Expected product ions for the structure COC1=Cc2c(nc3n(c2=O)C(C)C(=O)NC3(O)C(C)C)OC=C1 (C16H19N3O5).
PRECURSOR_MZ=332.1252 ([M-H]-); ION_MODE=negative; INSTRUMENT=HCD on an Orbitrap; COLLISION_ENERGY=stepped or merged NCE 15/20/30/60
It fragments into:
strong (>30%): 176.022 191.046 246.051 258.051 260.066 274.046 289.069 332.123
